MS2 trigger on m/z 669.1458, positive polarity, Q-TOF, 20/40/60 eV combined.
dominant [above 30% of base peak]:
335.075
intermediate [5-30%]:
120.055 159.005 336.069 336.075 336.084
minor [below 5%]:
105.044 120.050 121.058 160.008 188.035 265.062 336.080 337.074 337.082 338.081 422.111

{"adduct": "[2M+H]+", "formula": "C15H9F3N4O2", "smiles": "O=C(NCc1nc(-c2ccccn2)no1)c1cc(F)c(F)c(F)c1"}
